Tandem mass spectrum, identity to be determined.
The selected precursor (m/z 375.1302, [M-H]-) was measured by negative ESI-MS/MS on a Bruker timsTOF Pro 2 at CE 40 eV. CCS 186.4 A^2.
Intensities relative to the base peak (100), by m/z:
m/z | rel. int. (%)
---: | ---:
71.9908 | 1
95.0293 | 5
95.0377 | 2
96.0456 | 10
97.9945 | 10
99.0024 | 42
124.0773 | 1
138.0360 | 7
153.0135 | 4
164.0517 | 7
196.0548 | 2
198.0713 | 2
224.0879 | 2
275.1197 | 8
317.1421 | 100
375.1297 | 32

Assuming [M-H]-, subtracting the adduct gives 375.1302 + 1.0073 = 376.1375 Da for the neutral.
Accurate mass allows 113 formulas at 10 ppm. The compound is C18H21FN4O2S (+1.5 ppm, 10 rings plus double bonds).
Fragment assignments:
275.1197 C15H16FN2O2-, loss of C3H4N2S
164.0517 C9H7FNO-, loss of C9H13N3OS
138.0360 C7H5FNO-, loss of C11H15N3OS
99.0024 C3H3N2S-, loss of C15H17FN2O2
97.9945 C3H2N2S-, loss of C15H18FN2O2
96.0456 C5H6NO-, loss of C13H14FN3OS
Structural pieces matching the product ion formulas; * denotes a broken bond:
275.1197 *C(=O)C(C)N1CCCN(C(=O)c2ccc(F)cc2)CC1
138.0360 *N(*)C(=O)c1ccc(F)cc1
99.0024 *Nc1nccs1
97.9945 *Nc1nccs1
Identified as CC(C(=O)Nc1nccs1)N1CCCN(C(=O)c2ccc(F)cc2)CC1 (molecular formula C18H21FN4O2S).
